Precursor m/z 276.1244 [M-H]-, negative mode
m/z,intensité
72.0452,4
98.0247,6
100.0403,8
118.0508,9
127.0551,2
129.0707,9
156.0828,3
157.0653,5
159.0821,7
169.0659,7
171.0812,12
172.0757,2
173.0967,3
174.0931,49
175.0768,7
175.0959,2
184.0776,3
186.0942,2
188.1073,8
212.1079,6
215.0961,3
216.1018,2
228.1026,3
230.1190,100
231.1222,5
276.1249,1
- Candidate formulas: C15H19NO4 (+1.0 ppm), C8H19N7O2S (-1.5 ppm), C13H21F2NOS (+1.7 ppm), C10H19F4NO3 (+5.7 ppm), C13H16FN5O (-8.0 ppm); 15 CHNOPSFCl formulas within 10 ppm
- Formula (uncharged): C15H19NO4
- What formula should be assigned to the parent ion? C15H18NO4-
- NEUTRAL_LOSSES: CH2O2 (formic acid (or H2O + CO)) to 230.1190
- List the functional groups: carboxylic acid; amide; alcohol; benzene ring
- Structure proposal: CC(O)(CNC(=O)C1CCc2ccccc2C1)C(=O)O
- Name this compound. 2-hydroxy-2-methyl-3-[(1,2,3,4-tetrahydronaphthalen-2-yl)formamido]propanoic acid
- MS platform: Bruker timsTOF Pro 2
- Collision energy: 40 eV
- CCS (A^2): 169.9
